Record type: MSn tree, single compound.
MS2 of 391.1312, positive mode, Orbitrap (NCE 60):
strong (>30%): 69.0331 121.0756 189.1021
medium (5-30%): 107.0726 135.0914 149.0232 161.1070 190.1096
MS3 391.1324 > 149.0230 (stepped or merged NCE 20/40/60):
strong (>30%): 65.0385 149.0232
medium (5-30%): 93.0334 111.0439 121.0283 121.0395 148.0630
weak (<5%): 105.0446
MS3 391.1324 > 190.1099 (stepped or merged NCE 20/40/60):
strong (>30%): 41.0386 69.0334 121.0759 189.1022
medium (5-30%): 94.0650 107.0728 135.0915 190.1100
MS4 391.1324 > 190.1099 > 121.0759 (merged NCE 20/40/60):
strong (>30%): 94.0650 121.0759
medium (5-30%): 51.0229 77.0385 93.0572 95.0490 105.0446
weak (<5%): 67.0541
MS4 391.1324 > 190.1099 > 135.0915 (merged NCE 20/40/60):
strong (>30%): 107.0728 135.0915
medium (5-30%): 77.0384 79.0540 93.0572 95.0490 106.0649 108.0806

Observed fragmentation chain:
C19H23N2O5S+ -(C8H9O4S)-> C11H14N2O+ -(C4H5O)-> C7H9N2+
C19H23N2O5S+ -(C8H9O4S)-> C11H14N2O+ -(C3H3O)-> C8H11N2+
Precursor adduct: [M+H]+. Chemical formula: C19H22N2O5S. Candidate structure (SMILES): COc1ccc(S(=O)(=O)Nc2ccc(N3CCCC3=O)c(C)c2)cc1OC.
